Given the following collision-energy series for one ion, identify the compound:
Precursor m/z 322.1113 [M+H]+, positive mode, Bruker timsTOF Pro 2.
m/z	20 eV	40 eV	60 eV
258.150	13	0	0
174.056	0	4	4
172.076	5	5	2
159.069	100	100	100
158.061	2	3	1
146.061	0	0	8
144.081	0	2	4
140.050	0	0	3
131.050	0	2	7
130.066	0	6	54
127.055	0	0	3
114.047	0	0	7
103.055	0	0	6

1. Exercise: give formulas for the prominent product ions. 159.069 C10H9NO+, 130.066 C9H8N+
2. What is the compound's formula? C16H19NO4S
3. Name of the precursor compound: N-(8-hydroxynaphthalen-1-yl)-1-(oxan-2-yl)methanesulfonamide
4. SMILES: O=S(=O)(CC1CCCCO1)Nc1cccc2cccc(O)c12
